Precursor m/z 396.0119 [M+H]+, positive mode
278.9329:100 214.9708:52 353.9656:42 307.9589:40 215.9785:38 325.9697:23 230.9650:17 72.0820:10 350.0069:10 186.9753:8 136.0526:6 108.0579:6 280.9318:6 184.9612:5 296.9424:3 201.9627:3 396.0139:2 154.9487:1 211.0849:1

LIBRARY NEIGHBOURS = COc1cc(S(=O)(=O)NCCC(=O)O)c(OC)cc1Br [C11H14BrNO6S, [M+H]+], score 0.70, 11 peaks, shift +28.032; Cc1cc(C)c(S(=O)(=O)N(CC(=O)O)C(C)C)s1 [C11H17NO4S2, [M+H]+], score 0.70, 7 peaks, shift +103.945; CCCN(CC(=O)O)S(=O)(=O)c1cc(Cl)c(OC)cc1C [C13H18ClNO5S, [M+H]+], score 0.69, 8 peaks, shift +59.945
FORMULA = C13H18BrNO6S
FRAGMENTS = 353.9656 C10H13BrNO6S+, 350.0069 C12H17BrNO4S+, 325.9697 C9H13BrNO5S+, 307.9589 C9H11BrNO4S+, 278.9329 C8H8BrO4S+, 215.9785 C8H9BrO2+, 214.9708 C8H8BrO2+, 72.0820 C4H10N+
SMILES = COc1cc(S(=O)(=O)N(CC(=O)O)C(C)C)c(OC)cc1Br
NAME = 2-[N-(propan-2-yl)-4-bromo-2,5-dimethoxybenzenesulfonamido]acetic acid
INSTRUMENT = Bruker timsTOF Pro 2
COLLISION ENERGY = 20 eV
CCS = 174.9
